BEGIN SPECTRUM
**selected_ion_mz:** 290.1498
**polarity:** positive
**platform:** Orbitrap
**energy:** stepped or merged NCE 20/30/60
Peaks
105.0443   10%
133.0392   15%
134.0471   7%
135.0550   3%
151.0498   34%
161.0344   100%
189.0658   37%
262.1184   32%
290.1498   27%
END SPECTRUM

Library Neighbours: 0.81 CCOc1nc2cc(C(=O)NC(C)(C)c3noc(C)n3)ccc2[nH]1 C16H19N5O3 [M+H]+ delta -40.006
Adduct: [M+H]+
Neutral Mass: 289.1426
Formula: C15H19N3O3
Fragments: 262.1184 C13H16N3O3+; 189.0658 C10H9N2O2+; 161.0344 C8H5N2O2+
Neutral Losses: C2H4 (ethylene) to 262.1184
Smiles: CCOc1nc2ccc(C(=O)NCC3CCCO3)cc2[nH]1
